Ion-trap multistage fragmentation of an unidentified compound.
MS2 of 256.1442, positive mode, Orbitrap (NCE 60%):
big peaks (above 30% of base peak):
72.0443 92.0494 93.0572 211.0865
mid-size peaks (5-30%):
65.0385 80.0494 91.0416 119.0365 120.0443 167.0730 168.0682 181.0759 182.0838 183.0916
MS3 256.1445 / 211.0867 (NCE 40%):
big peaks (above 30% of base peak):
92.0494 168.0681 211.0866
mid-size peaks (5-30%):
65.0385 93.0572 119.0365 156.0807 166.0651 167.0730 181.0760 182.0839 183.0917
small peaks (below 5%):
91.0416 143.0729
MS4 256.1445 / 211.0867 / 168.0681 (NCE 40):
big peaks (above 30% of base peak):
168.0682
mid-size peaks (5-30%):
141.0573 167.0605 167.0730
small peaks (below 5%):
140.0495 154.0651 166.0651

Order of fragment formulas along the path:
C15H18N3O+, minus C2H7N gives C13H11N2O+, minus C2H3O gives C11H8N2+
How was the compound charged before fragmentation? [M+H]+. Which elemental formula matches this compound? C15H17N3O. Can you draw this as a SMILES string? CN(C)C(=O)c1ccc(NCc2ccncc2)cc1.
